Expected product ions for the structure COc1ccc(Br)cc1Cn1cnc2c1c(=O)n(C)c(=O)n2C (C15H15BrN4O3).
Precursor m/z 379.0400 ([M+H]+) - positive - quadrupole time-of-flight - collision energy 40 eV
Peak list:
> 30 % | 168.965 [C7H6Br+] / 198.976 [C8H8BrO+]
5–30 % | 90.047 [C7H6+] / 91.054 [C7H7+] / 92.062 [C7H8+] / 120.057
≤ 5 % | 89.038 [C7H5+] / 119.048 [C8H7O+] / 196.972
